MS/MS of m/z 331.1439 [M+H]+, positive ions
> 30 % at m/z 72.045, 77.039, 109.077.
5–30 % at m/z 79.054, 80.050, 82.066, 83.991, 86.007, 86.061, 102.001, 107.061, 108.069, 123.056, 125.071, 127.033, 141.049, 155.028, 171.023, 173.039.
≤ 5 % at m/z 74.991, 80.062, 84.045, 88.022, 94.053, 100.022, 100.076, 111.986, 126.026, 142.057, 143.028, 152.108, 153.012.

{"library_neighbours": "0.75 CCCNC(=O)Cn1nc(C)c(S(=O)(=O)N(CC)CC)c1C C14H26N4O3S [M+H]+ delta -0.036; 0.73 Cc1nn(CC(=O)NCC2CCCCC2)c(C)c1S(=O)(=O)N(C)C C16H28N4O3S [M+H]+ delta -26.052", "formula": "C13H22N4O4S", "fragments": "171.023 C6H7N2O2S+, 155.028 C6H7N2OS+, 127.033 C5H7N2S+, 109.077 C6H9N2+, 107.061 C6H7N2+, 86.061 C4H8NO+, 80.050 C5H6N+, 72.045 C3H6NO+", "smiles": "Cc1nn(CC(=O)N(C)C)c(C)c1S(=O)(=O)N1CCOCC1", "name": "2-[3,5-dimethyl-4-(morpholine-4-sulfonyl)-1H-pyrazol-1-yl]-N,N-dimethylacetamide", "instrument": "Bruker timsTOF Pro 2", "collision_energy": "60 eV", "ccs": "178.0"}
